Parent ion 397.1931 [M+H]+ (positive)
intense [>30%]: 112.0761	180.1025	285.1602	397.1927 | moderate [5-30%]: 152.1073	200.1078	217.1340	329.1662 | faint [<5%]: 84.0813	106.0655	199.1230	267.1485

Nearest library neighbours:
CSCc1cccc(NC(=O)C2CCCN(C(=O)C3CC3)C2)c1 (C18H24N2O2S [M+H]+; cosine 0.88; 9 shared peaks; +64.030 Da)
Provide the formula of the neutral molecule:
C23H25FN2O3
Identify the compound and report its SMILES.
O=C(Nc1cccc(COc2cccc(F)c2)c1)C1CCN(C(=O)C2CC2)CC1
MS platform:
Bruker timsTOF Pro 2
Energy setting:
20 eV
Collision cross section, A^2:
189.2
